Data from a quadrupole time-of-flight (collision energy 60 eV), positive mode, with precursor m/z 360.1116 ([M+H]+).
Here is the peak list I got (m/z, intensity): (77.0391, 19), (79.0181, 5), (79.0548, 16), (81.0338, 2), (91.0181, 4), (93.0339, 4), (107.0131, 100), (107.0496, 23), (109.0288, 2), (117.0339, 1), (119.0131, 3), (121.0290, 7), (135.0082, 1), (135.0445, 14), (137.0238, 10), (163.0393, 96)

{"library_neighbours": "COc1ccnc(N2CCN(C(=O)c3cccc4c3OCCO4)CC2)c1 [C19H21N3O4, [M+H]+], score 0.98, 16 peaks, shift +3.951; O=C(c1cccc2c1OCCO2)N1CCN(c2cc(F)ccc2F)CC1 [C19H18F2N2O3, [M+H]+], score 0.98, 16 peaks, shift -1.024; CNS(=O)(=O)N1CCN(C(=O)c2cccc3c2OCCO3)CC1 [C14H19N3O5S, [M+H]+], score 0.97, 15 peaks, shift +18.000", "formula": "C18H18ClN3O3", "precursor_ion": "C18H19ClN3O3+", "fragments": "163.0393 C9H7O3+, 107.0496 C7H7O+, 107.0131 C6H3O2+", "diagnostic_ions": "77.0391 = phenyl", "groups": "amide, benzene ring, pyridine, piperazine, aryl chloride", "smiles": "O=C(c1cccc2c1OCCO2)N1CCN(c2ccc(Cl)cn2)CC1"}
